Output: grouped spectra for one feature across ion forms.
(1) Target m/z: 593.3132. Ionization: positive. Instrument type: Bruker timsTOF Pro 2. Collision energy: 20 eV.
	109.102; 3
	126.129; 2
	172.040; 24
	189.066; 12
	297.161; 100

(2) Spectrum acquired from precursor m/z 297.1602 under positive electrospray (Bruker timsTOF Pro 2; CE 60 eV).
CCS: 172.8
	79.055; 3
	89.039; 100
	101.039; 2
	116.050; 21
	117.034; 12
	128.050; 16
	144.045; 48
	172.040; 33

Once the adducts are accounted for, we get 296.1530 from 593.3132 as [2M+H]+; 296.1529 from 297.1602 as [M+H]+.
{"formula": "C18H20N2O2", "fragments": "from the [M+H]+ precursor, 172.040 C10H6NO2+; 144.045 C9H6NO+; 128.050 C9H6N+; 116.050 C8H6N+", "smiles": "O=C(NCC1(C2CC2)CCC1)c1c[nH]c(=O)c2ccccc12"}
